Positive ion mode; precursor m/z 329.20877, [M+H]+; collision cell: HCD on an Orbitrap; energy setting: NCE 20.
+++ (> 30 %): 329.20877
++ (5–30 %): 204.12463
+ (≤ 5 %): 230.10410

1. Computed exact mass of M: 328.2012
2. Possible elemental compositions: C17H24N6O (+1.0 ppm), C14H25FN6O2 (-2.5 ppm), C16H28F4O2 (-3.2 ppm), C16H29ClN4O (-4.6 ppm); 12 CHNOPSFCl formulas within 5 ppm
3. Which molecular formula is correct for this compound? C17H24N6O
4. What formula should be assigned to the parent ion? C17H25N6O+
5. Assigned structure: c1cc2nccn2nc1NC1CCN(C(=O)NC2CCCC2C)C1
